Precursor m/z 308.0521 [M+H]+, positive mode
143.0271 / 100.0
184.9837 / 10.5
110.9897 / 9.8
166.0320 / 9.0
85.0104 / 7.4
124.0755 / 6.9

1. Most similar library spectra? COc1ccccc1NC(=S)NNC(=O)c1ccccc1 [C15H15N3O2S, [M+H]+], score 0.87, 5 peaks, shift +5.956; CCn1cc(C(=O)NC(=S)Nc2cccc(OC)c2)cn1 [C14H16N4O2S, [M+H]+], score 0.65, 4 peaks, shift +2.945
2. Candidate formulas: C13H13N3O2S2 (-0.3 ppm), C15H8F3NO3 (-2.6 ppm), C6H10F4N5O3P (-3.0 ppm), C7H19Cl2N5S2 (-3.5 ppm); 35 CHNOPSFCl formulas within 5 ppm
3. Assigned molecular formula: C13H13N3O2S2
4. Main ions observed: 184.9837 C6H5N2OS2+; 166.0320 C8H8NOS+; 143.0271 C5H7N2OS+; 110.9897 C5H3OS+; 85.0104 C4H5S+
5. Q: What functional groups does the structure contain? amide; methoxy; aniline nitrogen; benzene ring; thiophene
6. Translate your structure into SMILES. COc1ccc(NC(=S)NNC(=O)c2cccs2)cc1
7. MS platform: Orbitrap ID-X
8. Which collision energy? NCE 20
